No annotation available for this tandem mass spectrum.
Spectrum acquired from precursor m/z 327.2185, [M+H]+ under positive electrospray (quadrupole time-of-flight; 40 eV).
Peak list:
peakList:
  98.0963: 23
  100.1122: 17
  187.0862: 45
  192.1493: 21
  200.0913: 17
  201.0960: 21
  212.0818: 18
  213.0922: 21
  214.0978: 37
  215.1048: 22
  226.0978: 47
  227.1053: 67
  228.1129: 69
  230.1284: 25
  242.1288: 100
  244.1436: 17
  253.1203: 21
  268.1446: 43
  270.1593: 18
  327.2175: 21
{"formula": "C19H26N4O", "smiles": "COc1ccccc1-c1ccc(N2CCCN(C(C)C)CC2)nn1"}
